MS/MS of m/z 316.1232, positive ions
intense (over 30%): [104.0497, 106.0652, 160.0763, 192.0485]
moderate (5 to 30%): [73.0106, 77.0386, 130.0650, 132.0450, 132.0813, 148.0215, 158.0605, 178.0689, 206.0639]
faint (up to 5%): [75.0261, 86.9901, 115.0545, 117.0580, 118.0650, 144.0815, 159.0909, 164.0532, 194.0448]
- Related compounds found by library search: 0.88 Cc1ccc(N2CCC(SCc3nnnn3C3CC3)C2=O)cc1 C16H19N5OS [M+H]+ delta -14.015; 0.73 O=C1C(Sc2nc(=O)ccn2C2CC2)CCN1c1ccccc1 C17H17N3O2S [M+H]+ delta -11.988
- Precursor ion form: [M+H]+
- Possible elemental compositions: C15H17N5OS (+1.7 ppm), C11H25NO5S2 (-4.7 ppm), C10H23FN3O3PS (-7.2 ppm), C15H14FN5O2 (+8.8 ppm); 43 CHNOPSFCl formulas within 10 ppm
- Deduce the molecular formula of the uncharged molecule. C15H17N5OS
- Tentative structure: O=C1C(SCc2nnnn2C2CC2)CCN1c1ccccc1
- Instrument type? Bruker timsTOF Pro 2
- CE: 40 eV
- CCS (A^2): 173.1
